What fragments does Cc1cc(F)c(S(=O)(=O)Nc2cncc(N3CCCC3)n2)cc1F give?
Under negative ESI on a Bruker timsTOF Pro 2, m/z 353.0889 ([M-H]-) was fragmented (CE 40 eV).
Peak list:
strong (>30%): 163.099 [C8H11N4-] 285.116 353.090 [C15H15F2N4O2S-]
medium (5-30%): 127.037 [C7H5F2-] 143.033 200.063 269.120 333.083 [C15H14FN4O2S-]
